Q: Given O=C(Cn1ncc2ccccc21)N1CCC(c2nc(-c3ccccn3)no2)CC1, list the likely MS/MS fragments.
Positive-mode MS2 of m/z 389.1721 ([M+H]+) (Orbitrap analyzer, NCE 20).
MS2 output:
high (30-100%): 131.0603 [C8H7N2+] 231.1242 [C12H15N4O+] 389.1721 [C21H21N6O2+]
mid (5-30%): 243.1242 [C13H15N4O+] 259.1191 [C13H15N4O2+]
low (0-5%): 159.0553 [C9H7N2O+]
